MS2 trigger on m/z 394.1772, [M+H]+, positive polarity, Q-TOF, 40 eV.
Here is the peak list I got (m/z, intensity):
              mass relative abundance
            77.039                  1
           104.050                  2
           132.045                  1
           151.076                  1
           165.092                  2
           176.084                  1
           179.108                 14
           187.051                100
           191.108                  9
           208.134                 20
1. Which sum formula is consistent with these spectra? C22H23N3O4
2. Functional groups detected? amide, methoxy, benzene ring, pyrrolidine, pyrazole
3. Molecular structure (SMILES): COc1cc(OC)cc(C2CCN(C(=O)c3nn(-c4ccccc4)cc3O)C2)c1
